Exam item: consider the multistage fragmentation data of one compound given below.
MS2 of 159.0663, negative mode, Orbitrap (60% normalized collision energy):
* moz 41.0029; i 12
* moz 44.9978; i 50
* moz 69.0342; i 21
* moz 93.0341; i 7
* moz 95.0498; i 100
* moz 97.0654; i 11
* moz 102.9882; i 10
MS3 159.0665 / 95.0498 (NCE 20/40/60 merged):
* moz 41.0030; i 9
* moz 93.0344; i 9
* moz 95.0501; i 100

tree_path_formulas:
C7H11O4-, minus CH4O3 gives C6H7O-
{"adduct": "[M-H]-", "formula": "C7H12O4", "smiles": "O=C(O)CCCCCC(=O)O", "name": "pimelic acid"}
